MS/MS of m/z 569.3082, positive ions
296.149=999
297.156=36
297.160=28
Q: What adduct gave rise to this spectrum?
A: [2M+Na]+
Q: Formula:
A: C14H19N5O
Q: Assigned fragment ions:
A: 296.149 C14H19N5NaO+
Q: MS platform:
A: Bruker timsTOF Pro 2
Q: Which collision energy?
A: 20 eV
Q: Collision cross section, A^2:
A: 243.3
